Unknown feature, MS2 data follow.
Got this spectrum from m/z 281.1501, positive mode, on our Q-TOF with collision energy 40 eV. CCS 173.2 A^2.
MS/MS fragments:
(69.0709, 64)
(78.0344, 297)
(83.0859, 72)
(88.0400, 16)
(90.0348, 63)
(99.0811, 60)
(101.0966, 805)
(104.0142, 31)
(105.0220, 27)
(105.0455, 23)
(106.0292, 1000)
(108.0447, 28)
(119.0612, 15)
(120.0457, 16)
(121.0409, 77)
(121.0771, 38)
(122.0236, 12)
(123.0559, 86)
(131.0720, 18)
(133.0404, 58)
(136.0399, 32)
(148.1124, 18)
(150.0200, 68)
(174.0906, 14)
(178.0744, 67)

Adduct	[M+H]+
Formula	C14H20N2O4
Smiles	COC(CNC(=O)c1ccnc(C(=O)O)c1)C(C)(C)C
Name	4-[(2-methoxy-3,3-dimethylbutyl)carbamoyl]pyridine-2-carboxylic acid
